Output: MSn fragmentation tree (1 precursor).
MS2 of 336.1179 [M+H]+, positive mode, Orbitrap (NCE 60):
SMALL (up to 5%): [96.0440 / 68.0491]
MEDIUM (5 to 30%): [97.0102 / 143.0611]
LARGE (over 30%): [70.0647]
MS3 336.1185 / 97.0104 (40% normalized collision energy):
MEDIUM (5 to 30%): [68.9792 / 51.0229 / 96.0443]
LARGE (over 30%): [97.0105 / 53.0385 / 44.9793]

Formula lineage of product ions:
C16H19FN3O2S+, minus C11H14FN3O2 gives C5H5S+
- what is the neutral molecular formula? C16H18FN3O2S
- Report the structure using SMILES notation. C1C(Oc2ncnc(CC)c2F)CCN1C(=O)Cc1ccsc1
